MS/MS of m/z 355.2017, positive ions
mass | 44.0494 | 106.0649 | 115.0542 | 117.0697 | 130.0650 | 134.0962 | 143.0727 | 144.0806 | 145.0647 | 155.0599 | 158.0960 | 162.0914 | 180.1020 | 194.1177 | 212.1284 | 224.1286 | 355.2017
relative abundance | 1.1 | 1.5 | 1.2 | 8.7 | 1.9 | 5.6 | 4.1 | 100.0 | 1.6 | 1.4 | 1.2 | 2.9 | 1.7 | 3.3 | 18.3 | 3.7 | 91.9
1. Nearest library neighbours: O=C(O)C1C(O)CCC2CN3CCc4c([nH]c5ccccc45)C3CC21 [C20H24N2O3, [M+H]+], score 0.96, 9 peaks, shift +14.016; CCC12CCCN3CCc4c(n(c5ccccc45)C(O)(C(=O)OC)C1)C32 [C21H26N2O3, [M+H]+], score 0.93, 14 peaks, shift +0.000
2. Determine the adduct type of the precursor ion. [M+H]+
3. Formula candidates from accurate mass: C21H26N2O3 (+0.2 ppm), C14H32ClN4O2P (-2.0 ppm), C19H31O4P (-4.4 ppm); 22 CHNOPSFCl formulas within 5 ppm
4. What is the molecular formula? C21H26N2O3
5. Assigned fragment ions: 224.1286 C12H18NO3+; 212.1284 C11H18NO3+; 194.1177 C11H16NO2+; 144.0806 C10H10N+; 143.0727 C10H9N+; 134.0962 C9H12N+; 117.0697 C9H9+
6. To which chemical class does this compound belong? Alkaloids and derivatives / Yohimbine alkaloids
7. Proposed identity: .beta.-Yohimbine
8. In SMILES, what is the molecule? COC(=O)C1C(O)CCC2CN3CCc4c([nH]c5ccccc45)C3CC21
9. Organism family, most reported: Apocynaceae
10. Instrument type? Orbitrap ID-X
11. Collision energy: stepped or merged NCE 20/45/60
